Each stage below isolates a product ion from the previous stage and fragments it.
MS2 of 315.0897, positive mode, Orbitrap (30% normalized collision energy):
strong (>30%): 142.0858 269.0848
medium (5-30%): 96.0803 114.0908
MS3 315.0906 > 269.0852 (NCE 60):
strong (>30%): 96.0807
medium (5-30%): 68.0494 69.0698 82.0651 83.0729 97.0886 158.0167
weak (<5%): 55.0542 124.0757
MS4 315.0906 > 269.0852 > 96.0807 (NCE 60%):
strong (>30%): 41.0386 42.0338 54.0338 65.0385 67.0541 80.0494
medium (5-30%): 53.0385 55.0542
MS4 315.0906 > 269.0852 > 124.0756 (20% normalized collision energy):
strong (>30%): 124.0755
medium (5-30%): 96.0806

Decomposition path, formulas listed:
C14H17ClFN2O3+ -(CH2O2)-> C13H15ClFN2O+ -(C7H5ClFNO)-> C6H10N+
C14H17ClFN2O3+ -(CH2O2)-> C13H15ClFN2O+ -(C6H5ClFN)-> C7H10NO+
Adduct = [M+H]+
Formula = C14H16ClFN2O3
Smiles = CC1(C(=O)O)CCCN1CC(=O)Nc1ccc(F)cc1Cl
